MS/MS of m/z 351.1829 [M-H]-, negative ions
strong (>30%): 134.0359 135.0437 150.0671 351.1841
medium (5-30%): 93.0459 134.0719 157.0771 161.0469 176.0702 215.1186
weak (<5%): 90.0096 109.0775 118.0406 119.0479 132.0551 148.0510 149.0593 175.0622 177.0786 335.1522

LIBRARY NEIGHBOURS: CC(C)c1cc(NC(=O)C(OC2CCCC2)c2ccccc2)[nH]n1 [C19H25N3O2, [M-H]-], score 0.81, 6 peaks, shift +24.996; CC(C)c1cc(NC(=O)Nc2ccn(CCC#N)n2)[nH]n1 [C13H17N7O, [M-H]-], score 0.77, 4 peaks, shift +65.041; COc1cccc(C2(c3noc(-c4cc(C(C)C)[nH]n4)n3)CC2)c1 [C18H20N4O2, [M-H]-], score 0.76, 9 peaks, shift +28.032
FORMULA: C20H24N4O2
RDBE: 11
GROUPS: benzene ring; pyrazole
SMILES: Cc1ccc(C2(c3noc(-c4cc(C(C)C)[nH]n4)n3)CCOCC2)cc1
INSTRUMENT: Bruker timsTOF Pro 2
COLLISION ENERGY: 40 eV
CCS: 199.1
